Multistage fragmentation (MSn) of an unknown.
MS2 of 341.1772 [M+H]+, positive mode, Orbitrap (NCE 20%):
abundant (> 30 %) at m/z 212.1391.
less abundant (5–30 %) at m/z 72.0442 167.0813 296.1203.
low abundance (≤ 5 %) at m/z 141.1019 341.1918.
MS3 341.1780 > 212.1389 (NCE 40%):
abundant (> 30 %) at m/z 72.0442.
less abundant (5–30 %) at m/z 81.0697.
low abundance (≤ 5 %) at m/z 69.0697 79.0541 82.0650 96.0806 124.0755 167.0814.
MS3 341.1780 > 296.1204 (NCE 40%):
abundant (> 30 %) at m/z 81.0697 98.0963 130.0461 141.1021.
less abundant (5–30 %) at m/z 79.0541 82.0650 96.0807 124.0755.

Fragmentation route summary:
C16H23F2N4O2+ -(C6H5F2N)-> C10H18N3O2+
C16H23F2N4O2+ -(C2H7N)-> C14H16F2N3O2+
- Neutral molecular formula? C16H22F2N4O2
- Which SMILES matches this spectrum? CN(C)C(=O)N1CCC(CNC(=O)Nc2c(F)cccc2F)CC1
